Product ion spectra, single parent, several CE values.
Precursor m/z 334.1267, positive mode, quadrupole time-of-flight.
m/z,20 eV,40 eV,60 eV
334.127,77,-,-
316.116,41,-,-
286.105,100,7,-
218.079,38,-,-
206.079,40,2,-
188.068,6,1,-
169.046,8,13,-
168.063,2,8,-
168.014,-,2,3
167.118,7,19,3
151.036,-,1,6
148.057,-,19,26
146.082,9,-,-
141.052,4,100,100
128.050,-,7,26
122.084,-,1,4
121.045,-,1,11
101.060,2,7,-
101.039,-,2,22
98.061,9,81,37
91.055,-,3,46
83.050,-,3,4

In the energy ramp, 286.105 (C14H15F3NO2+) starts as the base peak and 141.052 (C8H7F2+) ends as it.
Which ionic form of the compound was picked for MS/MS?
[M+H]+
Fragment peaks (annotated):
316.116 C15H17F3NO3+; 286.105 C14H15F3NO2+; 218.079 C10H11F3NO+; 206.079 C9H11F3NO+; 169.046 C9H7F2O+; 141.052 C8H7F2+; 128.050 C9H6N+; 98.061 C5H8NO+
Candidate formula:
C15H18F3NO4
Chemical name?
4-hydroxy-N-{2-hydroxy-1-[2-(trifluoromethyl)phenyl]ethyl}oxane-4-carboxamide
Tentative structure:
O=C(NC(CO)c1ccccc1C(F)(F)F)C1(O)CCOCC1
